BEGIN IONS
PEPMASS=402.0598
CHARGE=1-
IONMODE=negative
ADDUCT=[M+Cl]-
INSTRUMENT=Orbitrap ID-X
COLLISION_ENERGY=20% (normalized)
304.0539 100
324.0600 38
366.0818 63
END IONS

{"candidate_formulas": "C18H14FN5OS (+0.2 ppm), C11H20F3NO7S (-2.3 ppm), C15H20F3NO2S2 (+4.5 ppm); 58 CHNOPSFCl formulas within 5 ppm", "formula": "C18H14FN5OS", "fragments": "366.0818 C18H13FN5OS-; 324.0600 C17H11FN3OS-; 304.0539 C17H10N3OS-", "neutral_losses": "ClH (hydrogen chloride) to 366.0818", "groups": "amide; nitrile; thioether; benzene ring; pyridine; aryl fluoride", "name": "Atabecestat", "smiles": "CC1(c2cc(NC(=O)c3ccc(C#N)cn3)ccc2F)C=CSC(N)=N1"}
